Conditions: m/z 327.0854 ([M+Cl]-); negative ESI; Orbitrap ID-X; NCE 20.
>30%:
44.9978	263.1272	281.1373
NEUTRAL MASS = 292.1158
FORMULA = C12H20O8
FRAGMENTS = 44.9978 CHO2-
SMILES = CC1(C)COC(=O)C1OC1OC(CO)C(O)C(O)C1O
NAME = Pantoyl lactone glucoside
REPORTED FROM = Lygodium japonicum
